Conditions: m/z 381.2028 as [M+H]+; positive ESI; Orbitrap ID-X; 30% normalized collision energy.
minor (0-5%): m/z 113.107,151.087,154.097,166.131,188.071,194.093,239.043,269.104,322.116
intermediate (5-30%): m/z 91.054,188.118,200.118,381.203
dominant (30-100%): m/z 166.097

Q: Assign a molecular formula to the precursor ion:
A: C20H25N6O2+
Q: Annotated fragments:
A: 188.118 C11H14N3+; 166.097 C8H12N3O+; 91.054 C7H7+
Q: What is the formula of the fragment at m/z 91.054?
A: C7H7+
Q: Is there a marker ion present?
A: 91.054 = benzyl/tropylium
Q: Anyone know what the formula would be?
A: C20H24N6O2
Q: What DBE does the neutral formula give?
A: 12
Q: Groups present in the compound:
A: amide; benzene ring; pyrazole
Q: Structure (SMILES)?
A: Cc1cc(NC(=O)Cn2nc3n(c2=O)CCCCC3)n(Cc2ccccc2)n1
